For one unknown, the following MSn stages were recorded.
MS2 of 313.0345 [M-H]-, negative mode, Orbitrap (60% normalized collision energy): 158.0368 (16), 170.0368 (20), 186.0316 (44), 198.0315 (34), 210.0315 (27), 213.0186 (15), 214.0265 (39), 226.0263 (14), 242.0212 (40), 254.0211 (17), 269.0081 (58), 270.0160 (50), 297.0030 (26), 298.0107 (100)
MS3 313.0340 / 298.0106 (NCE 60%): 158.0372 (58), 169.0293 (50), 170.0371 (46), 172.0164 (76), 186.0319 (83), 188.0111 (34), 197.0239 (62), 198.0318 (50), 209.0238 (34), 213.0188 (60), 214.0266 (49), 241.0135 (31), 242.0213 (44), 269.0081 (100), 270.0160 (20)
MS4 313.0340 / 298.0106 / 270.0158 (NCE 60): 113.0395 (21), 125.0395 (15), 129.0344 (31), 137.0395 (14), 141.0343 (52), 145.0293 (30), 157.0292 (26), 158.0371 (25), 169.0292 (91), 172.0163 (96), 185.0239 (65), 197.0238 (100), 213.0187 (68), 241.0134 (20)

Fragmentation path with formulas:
C16H9O7-, minus CH3 gives C15H6O7-, minus CO gives C14H6O6-
1. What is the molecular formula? C16H10O7
2. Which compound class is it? Phenylpropanoids and polyketides > Isoflavonoids > Coumestans
3. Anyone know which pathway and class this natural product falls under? Shikimates and Phenylpropanoids > Isoflavonoids
4. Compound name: Wedelolactone
5. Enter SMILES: COc1cc(O)c2c(c1)oc(=O)c1c3cc(O)c(O)cc3oc21
